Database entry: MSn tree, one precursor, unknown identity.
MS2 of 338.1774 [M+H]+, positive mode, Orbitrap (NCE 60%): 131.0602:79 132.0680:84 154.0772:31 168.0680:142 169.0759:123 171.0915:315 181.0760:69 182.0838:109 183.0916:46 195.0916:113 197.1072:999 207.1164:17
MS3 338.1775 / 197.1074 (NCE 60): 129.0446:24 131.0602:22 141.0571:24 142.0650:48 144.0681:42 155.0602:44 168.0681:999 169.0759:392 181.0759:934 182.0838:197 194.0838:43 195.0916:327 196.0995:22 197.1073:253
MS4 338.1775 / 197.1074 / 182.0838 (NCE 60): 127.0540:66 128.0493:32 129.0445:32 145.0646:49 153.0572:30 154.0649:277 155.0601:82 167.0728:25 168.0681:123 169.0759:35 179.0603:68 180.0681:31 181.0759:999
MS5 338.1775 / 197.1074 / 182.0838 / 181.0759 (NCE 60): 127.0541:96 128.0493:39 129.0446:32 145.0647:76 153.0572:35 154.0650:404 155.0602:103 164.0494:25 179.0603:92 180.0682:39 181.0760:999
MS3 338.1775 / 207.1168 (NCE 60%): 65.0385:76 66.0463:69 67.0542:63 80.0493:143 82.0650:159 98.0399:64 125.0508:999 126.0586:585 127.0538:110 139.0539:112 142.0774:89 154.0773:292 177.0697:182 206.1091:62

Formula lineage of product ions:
C19H21FN5+, minus C6H8FN3 gives C13H13N2+, minus CH3 gives C12H10N2+, minus H gives C12H9N2+
Write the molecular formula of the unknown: C19H20FN5. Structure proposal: CCc1ncnc(N2CCC(c3ccc4cccnc4n3)CC2)c1F.
